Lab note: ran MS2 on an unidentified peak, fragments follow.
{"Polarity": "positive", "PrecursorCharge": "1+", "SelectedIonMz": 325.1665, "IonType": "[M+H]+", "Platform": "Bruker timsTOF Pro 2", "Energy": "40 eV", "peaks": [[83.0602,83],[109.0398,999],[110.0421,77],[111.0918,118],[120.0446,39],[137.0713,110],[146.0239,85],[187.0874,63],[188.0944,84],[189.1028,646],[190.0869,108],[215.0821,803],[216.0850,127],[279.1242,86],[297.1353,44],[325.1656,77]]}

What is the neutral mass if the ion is [M+H]+? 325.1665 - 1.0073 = 324.1592 Da.
Candidate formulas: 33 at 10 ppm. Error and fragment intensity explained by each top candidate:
C9H22FN8O2P +1.5 ppm, 91%
C18H20N4O2 +1.8 ppm, 94%
C13H21ClN8 +4.5 ppm, 89%
Formula C18H20N4O2 matches the most product ion signal (+1.8 ppm, 11 rings plus double bonds).
Top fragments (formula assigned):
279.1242 C16H15N4O+, loss of C2H6O
215.0821 C12H11N2O2+, loss of C6H10N2
189.1028 C11H13N2O+, loss of C7H8N2O
188.0944 C11H12N2O+, loss of C7H9N2O
187.0874 C11H11N2O+, loss of C7H10N2O
137.0713 C7H9N2O+, loss of C11H12N2O
111.0918 C6H11N2+, loss of C12H10N2O2
109.0398 C5H5N2O+, loss of C13H16N2O
83.0602 C4H7N2+, loss of C14H14N2O2
Compound: N-[4-(4,5-dimethyl-1,3-oxazol-2-yl)phenyl]-1-ethyl-3-methyl-1H-pyrazole-5-carboxamide. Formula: C18H20N4O2. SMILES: CCn1nc(C)cc1C(=O)Nc1ccc(-c2nc(C)c(C)o2)cc1.
